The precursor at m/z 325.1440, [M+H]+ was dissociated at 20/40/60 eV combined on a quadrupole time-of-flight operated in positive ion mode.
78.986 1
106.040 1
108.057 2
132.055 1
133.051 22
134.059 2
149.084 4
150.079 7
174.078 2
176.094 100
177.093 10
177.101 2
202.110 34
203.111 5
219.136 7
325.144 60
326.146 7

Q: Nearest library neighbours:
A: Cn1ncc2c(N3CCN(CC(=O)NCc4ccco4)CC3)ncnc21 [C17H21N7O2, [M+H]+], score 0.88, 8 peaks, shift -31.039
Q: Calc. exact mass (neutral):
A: 324.1368
Q: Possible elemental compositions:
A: C13H20N6O2S (-0.4 ppm), C10H21FN6O3S (-3.9 ppm), C21H21FS (+5.9 ppm); 48 CHNOPSFCl formulas within 10 ppm
Q: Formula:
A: C13H20N6O2S
Q: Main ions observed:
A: 219.136 C10H15N6+, 202.110 C10H12N5+, 176.094 C8H10N5+, 133.051 C6H5N4+
Q: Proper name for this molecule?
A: 1-(2-methanesulfonylethyl)-4-{1-methyl-1H-pyrazolo[3,4-d]pyrimidin-4-yl}piperazine
Q: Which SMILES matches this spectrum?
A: Cn1ncc2c(N3CCN(CCS(C)(=O)=O)CC3)ncnc21
